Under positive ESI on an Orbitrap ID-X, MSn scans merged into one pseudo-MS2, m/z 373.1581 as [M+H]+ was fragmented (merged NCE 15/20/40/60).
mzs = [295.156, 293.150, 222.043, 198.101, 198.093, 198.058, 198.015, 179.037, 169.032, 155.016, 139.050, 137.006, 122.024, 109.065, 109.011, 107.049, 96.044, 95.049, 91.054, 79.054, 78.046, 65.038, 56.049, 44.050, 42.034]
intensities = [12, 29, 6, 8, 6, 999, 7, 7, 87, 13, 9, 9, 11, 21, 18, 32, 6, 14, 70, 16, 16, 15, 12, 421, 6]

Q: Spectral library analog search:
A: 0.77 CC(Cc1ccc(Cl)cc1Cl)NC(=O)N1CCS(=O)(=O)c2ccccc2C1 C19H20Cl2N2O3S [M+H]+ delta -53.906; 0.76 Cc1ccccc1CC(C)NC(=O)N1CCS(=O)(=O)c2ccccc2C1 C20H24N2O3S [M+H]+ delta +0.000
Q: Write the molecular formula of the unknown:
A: C20H24N2O3S
Q: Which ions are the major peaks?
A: 198.058 C9H12NO2S+; 169.032 C8H9O2S+; 91.054 C7H7+; 44.050 C2H6N+
Q: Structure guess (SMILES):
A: C(=O)(NC(C)CCc1ccccc1)N1CCS(=O)(=O)c2ccccc2C1
